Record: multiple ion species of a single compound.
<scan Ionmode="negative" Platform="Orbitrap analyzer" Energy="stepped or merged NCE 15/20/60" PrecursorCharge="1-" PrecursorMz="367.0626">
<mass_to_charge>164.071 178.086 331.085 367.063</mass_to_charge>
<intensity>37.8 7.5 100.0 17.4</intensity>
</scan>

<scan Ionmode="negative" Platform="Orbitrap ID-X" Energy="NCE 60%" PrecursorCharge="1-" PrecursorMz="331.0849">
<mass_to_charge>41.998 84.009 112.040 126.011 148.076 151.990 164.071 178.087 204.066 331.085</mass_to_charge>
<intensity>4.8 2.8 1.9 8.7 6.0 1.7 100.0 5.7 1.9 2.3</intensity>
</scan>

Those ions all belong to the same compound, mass 332.0932 from 367.0626 as [M+Cl]-, 332.0922 from 331.0849 as [M-H]-.
{"formula": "C17H17ClN2O3", "fragments": "from the [M-H]- precursor, 178.087 C10H12NO2-, 148.076 C9H10NO-, 126.011 C6H5ClN-, 41.998 CNO-", "smiles": "Clc1cccc(NC(=O)CN2C(=O)C3C4CCC(C4)C3C2=O)c1"}
